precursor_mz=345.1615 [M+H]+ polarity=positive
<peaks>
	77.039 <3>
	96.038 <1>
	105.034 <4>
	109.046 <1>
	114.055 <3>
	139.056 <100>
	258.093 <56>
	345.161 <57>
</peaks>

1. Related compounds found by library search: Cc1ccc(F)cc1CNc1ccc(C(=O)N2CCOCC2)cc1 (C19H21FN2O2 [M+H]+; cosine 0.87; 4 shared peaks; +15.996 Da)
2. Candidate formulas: C19H21FN2O3 (+1.8 ppm), C15H25F4O2P (+4.1 ppm), C19H24N2O2S (-4.7 ppm), C10H26FN6O2PS (-5.0 ppm); 62 CHNOPSFCl formulas within 10 ppm
3. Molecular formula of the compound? C19H21FN2O3
4. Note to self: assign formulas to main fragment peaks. 258.093 C15H13FNO2+, 139.056 C8H8FO+, 105.034 C7H5O+
5. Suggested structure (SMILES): COc1ccc(CNc2ccc(C(=O)N3CCOCC3)cc2)cc1F
6. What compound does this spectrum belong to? N-[(3-fluoro-4-methoxyphenyl)methyl]-4-(morpholine-4-carbonyl)aniline
7. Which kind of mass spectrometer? Bruker timsTOF Pro 2
8. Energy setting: stepped 20/40/60 eV
9. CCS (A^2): 188.9
